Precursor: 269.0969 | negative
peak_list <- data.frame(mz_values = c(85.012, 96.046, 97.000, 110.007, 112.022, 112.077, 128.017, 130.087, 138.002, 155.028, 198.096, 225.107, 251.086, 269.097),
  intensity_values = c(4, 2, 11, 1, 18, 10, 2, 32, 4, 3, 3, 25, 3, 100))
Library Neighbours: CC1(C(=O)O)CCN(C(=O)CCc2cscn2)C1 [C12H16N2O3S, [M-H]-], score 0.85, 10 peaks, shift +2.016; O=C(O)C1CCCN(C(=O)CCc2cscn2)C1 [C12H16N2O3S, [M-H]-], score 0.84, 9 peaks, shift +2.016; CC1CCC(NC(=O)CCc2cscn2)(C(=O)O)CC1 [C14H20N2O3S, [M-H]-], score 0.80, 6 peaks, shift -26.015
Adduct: [M-H]-
Candidate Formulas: C12H18N2O3S (+1.3 ppm), C9H19FN2O4S (-2.9 ppm), C15H14F4 (+3.8 ppm), C11H23ClO3S (-5.4 ppm); 28 CHNOPSFCl formulas within 10 ppm
Formula: C12H18N2O3S
Groups: carboxylic acid; amide; thiazole
Smiles: CC(C)(CCC(=O)O)NC(=O)CCc1cscn1
Instrument: Bruker timsTOF Pro 2
Collision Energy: 20/40/60 eV combined
Ccs: 161.0
